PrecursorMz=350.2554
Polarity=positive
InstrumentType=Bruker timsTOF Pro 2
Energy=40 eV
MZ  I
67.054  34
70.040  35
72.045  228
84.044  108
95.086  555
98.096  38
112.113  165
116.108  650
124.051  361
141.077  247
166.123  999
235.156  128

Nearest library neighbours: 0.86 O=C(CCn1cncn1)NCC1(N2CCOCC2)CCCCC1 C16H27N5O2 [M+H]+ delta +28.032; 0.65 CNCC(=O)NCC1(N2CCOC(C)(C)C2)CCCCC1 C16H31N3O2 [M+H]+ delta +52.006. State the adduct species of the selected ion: [M+H]+. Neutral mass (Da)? 349.2478. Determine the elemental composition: C18H31N5O2. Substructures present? amide; tertiary amine; morpholine. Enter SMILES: CC1(C)CN(C2(CNC(=O)CCn3cncn3)CCCCC2)CCO1.
